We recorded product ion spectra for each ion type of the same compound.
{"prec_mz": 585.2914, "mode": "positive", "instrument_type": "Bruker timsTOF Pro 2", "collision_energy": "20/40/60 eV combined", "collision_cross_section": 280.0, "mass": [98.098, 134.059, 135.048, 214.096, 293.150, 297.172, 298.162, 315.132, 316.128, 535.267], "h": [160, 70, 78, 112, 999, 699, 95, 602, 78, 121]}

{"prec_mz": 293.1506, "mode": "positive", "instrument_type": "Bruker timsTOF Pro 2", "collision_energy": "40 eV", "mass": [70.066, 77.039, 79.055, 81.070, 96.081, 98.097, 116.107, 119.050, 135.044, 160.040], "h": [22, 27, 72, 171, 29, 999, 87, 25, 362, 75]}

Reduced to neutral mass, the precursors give 292.1421 from 585.2914 as [2M+H]+, 292.1433 from 293.1506 as [M+H]+.
1. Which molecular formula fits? C15H20N2O4
2. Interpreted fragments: from the [M+H]+ precursor, 160.040 C9H6NO2+, 135.044 C8H7O2+, 116.107 C6H14NO+, 98.097 C6H12N+, 81.070 C6H9+
3. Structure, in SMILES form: CC1CC(O)CN(C(=O)NCc2cccc(C(=O)O)c2)C1
